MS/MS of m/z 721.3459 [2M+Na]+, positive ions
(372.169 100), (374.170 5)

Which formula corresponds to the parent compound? C21H23N3O2. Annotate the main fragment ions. 372.169 C21H23N3NaO2+. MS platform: Bruker timsTOF Pro 2. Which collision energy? 60 eV. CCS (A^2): 260.5.
